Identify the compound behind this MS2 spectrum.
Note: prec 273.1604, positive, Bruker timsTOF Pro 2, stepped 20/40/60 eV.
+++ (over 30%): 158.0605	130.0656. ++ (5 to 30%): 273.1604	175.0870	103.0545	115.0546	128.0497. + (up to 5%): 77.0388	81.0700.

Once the [M+H]+ adduct is accounted for, M = 273.1604 - 1.0073 = 272.1531 Da.
Accurate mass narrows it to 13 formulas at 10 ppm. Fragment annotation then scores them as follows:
C7H22FN6O2P +2.0 ppm, 96%
C16H20N2O2 +2.4 ppm, 100%
C11H21ClN6 +5.5 ppm, 57%
C9H17FN8O +8.0 ppm, 70%
The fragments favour C16H20N2O2 (+2.4 ppm; RDBE 8).
Key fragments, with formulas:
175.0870 C10H11N2O+, loss of C6H10O
158.0605 C10H8NO+, loss of C6H13NO
130.0656 C9H8N+, loss of C7H13NO2
128.0497 C9H6N+, loss of C7H15NO2
77.0388 C6H5+, loss of C10H16N2O2; phenyl
Matched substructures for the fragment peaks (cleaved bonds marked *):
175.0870 *NCc1cc2ccccc2nc1O
158.0605 *Cc1cc2ccccc2nc1O
130.0656 *c1cc2ccccc2nc1*
128.0497 *c1cc2ccccc2nc1*
Candidate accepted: C1CCC(CO)(NCc2cc3ccccc3nc2O)C1, C16H20N2O2.
